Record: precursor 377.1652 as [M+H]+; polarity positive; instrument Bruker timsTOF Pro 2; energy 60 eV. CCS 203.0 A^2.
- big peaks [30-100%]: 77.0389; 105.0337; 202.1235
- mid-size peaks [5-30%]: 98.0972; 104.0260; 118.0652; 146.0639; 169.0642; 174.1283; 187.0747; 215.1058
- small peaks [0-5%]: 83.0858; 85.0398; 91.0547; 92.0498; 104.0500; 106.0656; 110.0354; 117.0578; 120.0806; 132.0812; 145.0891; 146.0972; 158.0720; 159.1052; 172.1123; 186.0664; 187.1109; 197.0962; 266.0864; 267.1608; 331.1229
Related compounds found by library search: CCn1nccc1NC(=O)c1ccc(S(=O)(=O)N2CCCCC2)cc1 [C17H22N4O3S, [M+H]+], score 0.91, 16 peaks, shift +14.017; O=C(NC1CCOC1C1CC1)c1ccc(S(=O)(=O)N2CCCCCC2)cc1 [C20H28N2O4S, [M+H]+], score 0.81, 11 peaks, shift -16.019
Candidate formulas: C18H30ClO4P (+2.4 ppm), C18H24N4O3S (+2.7 ppm), C19H27ClF2O3 (-10.0 ppm); 99 CHNOPSFCl formulas within 10 ppm
Candidate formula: C18H24N4O3S
Product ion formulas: 331.1229 C16H19N4O2S+, 146.0639 C6H12NOS+, 110.0354 C4H4N3O+, 105.0337 C7H5O+, 104.0260 C5H2N3+, 98.0972 C6H12N+, 77.0389 C6H5+
Do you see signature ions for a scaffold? 105.0337 = benzoyl; 77.0389 = phenyl
Structure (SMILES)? CCn1nccc1NC(=O)c1ccc(S(=O)(=O)N2CCCCCC2)cc1
